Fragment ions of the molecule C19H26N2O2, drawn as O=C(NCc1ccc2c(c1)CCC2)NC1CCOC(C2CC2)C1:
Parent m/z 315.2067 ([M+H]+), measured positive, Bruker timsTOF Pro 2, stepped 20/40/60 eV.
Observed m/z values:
"ProductMz","Int."
"74.0603","59"
"77.0390","28"
"79.0545","100"
"81.0700","27"
"91.0550","59"
"105.0707","14"
"107.0860","50"
"125.0970","20"
"131.0867","46"
"142.1228","10"
"191.1184","52"
"315.2066","60"
